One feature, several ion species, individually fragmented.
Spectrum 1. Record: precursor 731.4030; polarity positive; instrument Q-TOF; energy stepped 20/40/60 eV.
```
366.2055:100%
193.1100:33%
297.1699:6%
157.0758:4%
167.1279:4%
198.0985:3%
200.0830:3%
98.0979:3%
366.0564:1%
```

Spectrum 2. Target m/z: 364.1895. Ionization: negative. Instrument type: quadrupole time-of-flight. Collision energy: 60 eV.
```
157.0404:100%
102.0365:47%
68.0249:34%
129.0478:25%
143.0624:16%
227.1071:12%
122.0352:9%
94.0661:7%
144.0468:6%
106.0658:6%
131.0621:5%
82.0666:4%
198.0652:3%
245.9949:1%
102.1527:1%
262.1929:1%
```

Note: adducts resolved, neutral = 365.1979 from 731.4030 as [2M+H]+, 365.1968 from 364.1895 as [M-H]-.
1. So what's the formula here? C19H23N7O
2. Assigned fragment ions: from the [2M+H]+ precursor, 366.2055 C19H24N7O+; 297.1699 C17H21N4O+; 193.1100 C9H13N4O+; 167.1279 C8H15N4+; 157.0758 C10H9N2+
3. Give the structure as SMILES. Cc1nn(-c2ccccc2)cc1NC(=O)N1CCCC(Cn2ccnn2)C1
